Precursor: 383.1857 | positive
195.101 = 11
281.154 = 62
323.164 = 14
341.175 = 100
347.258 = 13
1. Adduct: [M+H-2H2O]+
2. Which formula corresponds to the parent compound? C23H30O7
3. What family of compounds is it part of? Diterpenoids
4. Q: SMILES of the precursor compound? COC(=O)C1(C)CCC(=O)C2(C)c3c(O)cc(C(C)C)cc3C(O)C(OC(C)=O)C12
5. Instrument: Orbitrap ID-X
6. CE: NCE 20%
